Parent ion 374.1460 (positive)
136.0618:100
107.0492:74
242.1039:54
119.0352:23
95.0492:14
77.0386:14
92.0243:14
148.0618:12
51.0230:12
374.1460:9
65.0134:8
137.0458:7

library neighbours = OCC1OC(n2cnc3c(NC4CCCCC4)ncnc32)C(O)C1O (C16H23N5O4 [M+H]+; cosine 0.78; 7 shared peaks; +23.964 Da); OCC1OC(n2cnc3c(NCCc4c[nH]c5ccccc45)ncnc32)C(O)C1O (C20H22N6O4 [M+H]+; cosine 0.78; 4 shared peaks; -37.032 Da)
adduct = [M+H]+
neutral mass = 373.1386
formula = C17H19N5O5
fragments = 242.1039 C12H12N5O+, 148.0618 C6H6N5+, 136.0618 C5H6N5+, 119.0352 C5H3N4+, 107.0492 C7H7O+, 95.0492 C6H7O+, 77.0386 C6H5+, 51.0230 C4H3+
rdbe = 11
class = Purine nucleosides
np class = Carbohydrates; Nucleosides
smiles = C(O)C1OC(n2cnc3c(NCc4ccc(O)cc4)ncnc32)C(O)C1O
name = N6-(4-Hydroxybenzyl)-adenosine
reported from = Solanum lycopersicum, Gastrodia elata
instrument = Orbitrap ID-X, MSn scans merged into one pseudo-MS2
collision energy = NCE 20/30/40/60 merged
